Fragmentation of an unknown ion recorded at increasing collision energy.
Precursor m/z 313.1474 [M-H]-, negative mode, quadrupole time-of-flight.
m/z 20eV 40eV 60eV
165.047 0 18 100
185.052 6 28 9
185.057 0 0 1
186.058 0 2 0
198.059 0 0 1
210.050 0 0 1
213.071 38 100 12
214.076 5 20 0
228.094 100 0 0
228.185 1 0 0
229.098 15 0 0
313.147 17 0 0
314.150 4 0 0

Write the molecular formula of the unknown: C17H19FN4O. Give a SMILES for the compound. Cc1cc(F)cc2c(N(C)CC(=O)NC(C)C)c(C#N)cnc12.
